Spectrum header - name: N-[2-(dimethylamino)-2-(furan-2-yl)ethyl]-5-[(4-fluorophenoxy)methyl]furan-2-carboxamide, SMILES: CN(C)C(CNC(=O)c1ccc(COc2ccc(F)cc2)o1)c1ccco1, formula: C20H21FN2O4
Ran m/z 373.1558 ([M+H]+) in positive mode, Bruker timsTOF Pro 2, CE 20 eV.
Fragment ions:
328.099 100
216.066 29
188.071 13
219.046 8
373.156 6
136.040 2
